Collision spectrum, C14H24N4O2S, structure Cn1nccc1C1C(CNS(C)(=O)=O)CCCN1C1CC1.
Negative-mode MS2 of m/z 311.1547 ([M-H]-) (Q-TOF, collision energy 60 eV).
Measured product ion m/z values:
Tall [above 30% of base peak]	78.9738 [HNO2S-]; 93.9971 [CH4NO2S-]
Medium [5-30%]	63.9644 [O2S-]; 78.9865 [CH3O2S-]
Short [below 5%]	187.0521; 187.0587
